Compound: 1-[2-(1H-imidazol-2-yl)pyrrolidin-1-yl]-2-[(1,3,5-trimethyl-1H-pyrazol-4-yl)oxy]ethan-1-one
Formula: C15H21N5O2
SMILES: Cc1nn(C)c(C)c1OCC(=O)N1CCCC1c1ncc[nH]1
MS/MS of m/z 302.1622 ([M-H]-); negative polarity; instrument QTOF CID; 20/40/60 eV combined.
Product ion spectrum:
msms = {106.053: (41, "C6H6N2-"), 107.062: (421, "C6H7N2-"), 110.049: 219, 117.046: (88, "C7H5N2-"), 119.060: (462, "C7H7N2-"), 125.071: (956, "C6H9N2O-"), 136.087: (190, "C7H10N3-"), 176.083: (275, "C9H10N3O-"), 177.090: 25, 182.094: (227, "C8H12N3O2-"), 264.161: 22, 302.162: (999, "C15H20N5O2-")}
CCS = 172.5
